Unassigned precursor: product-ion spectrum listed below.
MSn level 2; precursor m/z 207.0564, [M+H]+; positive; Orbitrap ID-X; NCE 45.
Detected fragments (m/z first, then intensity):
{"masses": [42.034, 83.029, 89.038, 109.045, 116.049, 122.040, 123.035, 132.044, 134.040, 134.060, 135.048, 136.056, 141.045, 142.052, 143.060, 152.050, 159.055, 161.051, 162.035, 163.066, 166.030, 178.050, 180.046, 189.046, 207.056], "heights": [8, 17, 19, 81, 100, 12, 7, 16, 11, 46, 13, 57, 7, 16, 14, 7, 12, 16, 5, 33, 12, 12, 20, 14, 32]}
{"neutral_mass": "206.0492", "precursor_ion": "C10H8FN2O2+", "neutral_losses": "H2O (water) to 189.046; CO2 (carbon dioxide) to 163.066; CH2O2 (formic acid (or H2O + CO)) to 161.051", "formula": "C10H7FN2O2", "smiles": "O=C(O)c1ccc(-n2cccn2)c(F)c1"}
